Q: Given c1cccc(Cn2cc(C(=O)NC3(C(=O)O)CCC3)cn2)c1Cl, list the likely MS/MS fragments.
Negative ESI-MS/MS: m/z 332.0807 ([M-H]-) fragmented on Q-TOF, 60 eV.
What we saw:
125.016 100 C7H6Cl-
107.025 21 C5H3N2O-
120.020 17 C5H2N3O-
134.035 15 C6H4N3O-
94.017 10
66.000 5 C3NO-
65.014 4 C3HN2-
66.023 4 C3H2N2-
94.029 4 C5H4NO-
155.061 4 C10H7N2-
91.054 3 C7H7-
191.036 3 C10H8ClN2-
CCS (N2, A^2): 189.3
